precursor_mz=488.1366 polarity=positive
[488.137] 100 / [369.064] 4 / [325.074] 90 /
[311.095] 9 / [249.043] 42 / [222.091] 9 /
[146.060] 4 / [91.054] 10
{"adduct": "[M+H]+", "candidate_formulas": "C24H24F2N3O2PS (-0.3 ppm), C27H22ClN3O4 (-1.2 ppm), C27H25Cl2F2NO (+2.5 ppm), C11H29ClF2N9O2PS2 (+2.7 ppm), C14H26ClF4N5O5S (+2.9 ppm); 190 CHNOPSFCl formulas within 5 ppm", "formula": "C27H22ClN3O4", "diagnostic_ions": "91.054 = benzyl/tropylium", "smiles": "Cn1nc(C(=O)N(Cc2ccccc2)Cc2ccc(C(=O)O)cc2)c2c1-c1cc(Cl)ccc1OC2", "name": "Nidufexor", "instrument": "Orbitrap ID-X", "collision_energy": "15% (normalized)"}
